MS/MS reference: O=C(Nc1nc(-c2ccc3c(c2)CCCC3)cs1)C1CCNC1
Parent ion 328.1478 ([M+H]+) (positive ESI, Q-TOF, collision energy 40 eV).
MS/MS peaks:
strong (>30%): 98.0601 231.0955 243.0953
medium (5-30%): 70.0653 147.0267 172.1124 233.0922 299.1208
weak (<5%): 155.0864 189.0483 189.0731 201.0476 201.0737 204.0834 245.0930 257.0743
CCS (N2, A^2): 188.9
